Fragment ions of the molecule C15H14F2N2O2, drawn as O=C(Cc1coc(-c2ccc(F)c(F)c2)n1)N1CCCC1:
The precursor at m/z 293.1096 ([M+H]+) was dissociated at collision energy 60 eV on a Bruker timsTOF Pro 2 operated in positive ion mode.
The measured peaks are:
72.082   9 <C4H10N+>
99.024   17
113.021   55 <C6H3F2+>
119.030   81
139.036   100
140.035   15
141.015   25
141.027   14
147.036   15
166.047   5 <C9H6F2N+>
